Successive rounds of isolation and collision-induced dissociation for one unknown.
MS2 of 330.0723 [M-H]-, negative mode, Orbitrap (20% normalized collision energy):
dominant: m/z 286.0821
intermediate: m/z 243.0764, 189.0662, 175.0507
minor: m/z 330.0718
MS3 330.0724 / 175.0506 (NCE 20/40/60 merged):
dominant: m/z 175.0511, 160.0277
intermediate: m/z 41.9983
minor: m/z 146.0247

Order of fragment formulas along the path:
C15H12N3O6-, minus C6H5NO4 gives C9H7N2O2-
FORMULA	C15H13N3O6
SMILES	C1(=O)NC(=O)CCC1N1C(=O)c2cccc(NCC(=O)O)c2C1=O
NAME	Thalidomide-NH-CH2-COOH
